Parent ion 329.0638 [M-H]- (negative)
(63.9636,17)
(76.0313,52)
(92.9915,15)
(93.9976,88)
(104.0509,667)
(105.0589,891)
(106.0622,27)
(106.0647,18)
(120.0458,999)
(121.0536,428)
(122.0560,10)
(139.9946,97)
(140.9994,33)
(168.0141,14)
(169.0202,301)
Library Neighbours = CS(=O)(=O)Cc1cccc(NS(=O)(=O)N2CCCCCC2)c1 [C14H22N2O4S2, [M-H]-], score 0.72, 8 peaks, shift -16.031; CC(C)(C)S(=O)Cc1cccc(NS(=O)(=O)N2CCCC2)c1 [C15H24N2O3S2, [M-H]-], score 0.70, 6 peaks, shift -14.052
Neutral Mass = 330.0708
Formula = C13H18N2O4S2
Fragments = 169.0202 C7H7NO2S-; 139.9946 C6H4O2S-; 93.9976 CH4NO2S-
Name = N-methyl-4-[(4-methyl-1,2,3,6-tetrahydropyridin-1-yl)sulfonyl]benzene-1-sulfonamide
Smiles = CC1=CCN(S(=O)(=O)c2ccc(S(=O)(=O)NC)cc2)CC1
Instrument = Bruker timsTOF Pro 2
Collision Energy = 60 eV
Ccs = 175.3
